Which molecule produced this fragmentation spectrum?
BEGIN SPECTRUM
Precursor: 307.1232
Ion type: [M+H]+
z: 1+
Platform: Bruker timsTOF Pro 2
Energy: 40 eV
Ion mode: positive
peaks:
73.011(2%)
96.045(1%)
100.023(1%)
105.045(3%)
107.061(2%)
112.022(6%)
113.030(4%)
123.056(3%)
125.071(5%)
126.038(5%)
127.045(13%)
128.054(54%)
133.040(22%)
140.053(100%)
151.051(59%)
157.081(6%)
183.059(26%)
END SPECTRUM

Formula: C14H18N4O2S
Smiles: Cc1csc(C(C)CNC(=O)Nc2c[nH]c(=O)c(C)c2)n1
